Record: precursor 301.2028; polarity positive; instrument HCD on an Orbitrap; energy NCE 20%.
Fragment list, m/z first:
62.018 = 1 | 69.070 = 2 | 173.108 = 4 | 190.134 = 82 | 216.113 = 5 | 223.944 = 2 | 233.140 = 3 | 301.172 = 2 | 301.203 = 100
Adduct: [M+H]+
Neutral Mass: 300.1950
Formula: C17H24N4O
Rdbe: 8
Smiles: CC(NC(=O)N1Cc2cccnc2N2CCCC2C1)C1CC1
